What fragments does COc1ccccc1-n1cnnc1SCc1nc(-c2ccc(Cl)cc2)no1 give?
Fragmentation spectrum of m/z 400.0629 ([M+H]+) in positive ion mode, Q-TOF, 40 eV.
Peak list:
SHORT [below 5%]	203.028, 188.029, 178.023, 174.067, 162.080, 161.069, 134.061, 122.061
MEDIUM [5-30%]	248.049, 205.031, 193.044, 189.036, 151.010
TALL [above 30% of base peak]	220.055, 166.033
CCS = 193.7
